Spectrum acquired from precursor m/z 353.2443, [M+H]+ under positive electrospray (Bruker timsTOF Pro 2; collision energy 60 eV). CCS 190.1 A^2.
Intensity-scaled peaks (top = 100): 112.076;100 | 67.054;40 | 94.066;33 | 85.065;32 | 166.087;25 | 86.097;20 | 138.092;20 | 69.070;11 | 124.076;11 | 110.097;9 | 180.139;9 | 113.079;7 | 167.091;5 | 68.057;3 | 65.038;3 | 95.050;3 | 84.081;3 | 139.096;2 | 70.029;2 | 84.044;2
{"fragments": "112.076 C6H10NO+; 94.066 C6H8N+; 67.054 C5H7+", "formula": "C19H32N2O4", "rdbe": "5", "groups": "amide; piperidine", "smiles": "C(C)(OCC1CCCO1)C(=O)NC1CCC(C(=O)N2CCCCC2)C1"}
